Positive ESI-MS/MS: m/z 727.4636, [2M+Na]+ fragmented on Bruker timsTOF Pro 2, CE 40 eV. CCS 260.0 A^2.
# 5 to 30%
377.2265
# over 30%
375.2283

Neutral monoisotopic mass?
352.2362
From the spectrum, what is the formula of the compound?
C19H32N2O4
Unsaturation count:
5
